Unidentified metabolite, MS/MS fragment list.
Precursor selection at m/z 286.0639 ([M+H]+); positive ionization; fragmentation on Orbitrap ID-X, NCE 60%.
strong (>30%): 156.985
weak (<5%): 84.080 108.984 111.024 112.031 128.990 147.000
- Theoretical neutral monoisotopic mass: 285.0568
- Determine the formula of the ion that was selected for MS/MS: C13H14ClFNO3+
- Annotate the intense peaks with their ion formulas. 156.985 C7H3ClFO+
- Assign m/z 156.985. C7H3ClFO+
- Loss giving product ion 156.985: C6H11NO2
- Molecular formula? C13H13ClFNO3
- RDBE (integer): 7
- What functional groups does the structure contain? carboxylic acid, amide, benzene ring, pyrrolidine, aryl fluoride, aryl chloride
- What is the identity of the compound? 1-(4-chloro-2-fluorobenzoyl)-3-methylpyrrolidine-3-carboxylic acid
- Give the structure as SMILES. CC1(C(=O)O)CCN(C(=O)c2ccc(Cl)cc2F)C1
